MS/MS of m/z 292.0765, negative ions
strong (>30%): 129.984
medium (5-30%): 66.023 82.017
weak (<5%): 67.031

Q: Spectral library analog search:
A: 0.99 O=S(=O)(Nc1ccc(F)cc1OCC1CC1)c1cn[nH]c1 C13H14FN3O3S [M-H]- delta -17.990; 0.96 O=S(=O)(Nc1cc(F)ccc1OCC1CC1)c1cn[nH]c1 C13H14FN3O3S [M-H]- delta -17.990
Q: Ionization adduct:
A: [M-H]-
Q: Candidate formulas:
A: C13H15N3O3S (+1.2 ppm), C18H12FNO2 (-4.9 ppm), C15H16ClNO3 (+6.5 ppm), C13H18ClF2NS (+7.2 ppm), C9H15N3O8 (-7.3 ppm); 43 CHNOPSFCl formulas within 10 ppm
Q: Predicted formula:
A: C13H15N3O3S
Q: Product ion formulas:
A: 129.984 C3H2N2O2S-, 67.031 C3H3N2-, 66.023 C3H2N2-
Q: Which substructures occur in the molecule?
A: aniline nitrogen, sulfonamide, benzene ring, pyrazole
Q: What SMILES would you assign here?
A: O=S(=O)(Nc1ccccc1OCC1CC1)c1cn[nH]c1
Q: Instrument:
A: Bruker timsTOF Pro 2
Q: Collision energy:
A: 40 eV
Q: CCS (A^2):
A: 159.7
